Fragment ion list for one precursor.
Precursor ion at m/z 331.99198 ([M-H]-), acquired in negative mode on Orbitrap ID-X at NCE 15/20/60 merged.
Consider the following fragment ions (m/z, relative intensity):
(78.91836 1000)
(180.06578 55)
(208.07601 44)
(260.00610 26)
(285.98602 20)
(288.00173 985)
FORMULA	C15H12BrNO3
NAME	Bromfenac
SMILES	C(=O)(O)Cc1cccc(C(=O)c2ccc(Br)cc2)c1N
